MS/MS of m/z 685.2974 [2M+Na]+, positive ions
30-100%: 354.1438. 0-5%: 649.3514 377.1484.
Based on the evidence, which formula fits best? C17H21N3O4. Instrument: Bruker timsTOF Pro 2. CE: 20 eV. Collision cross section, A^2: 242.4.
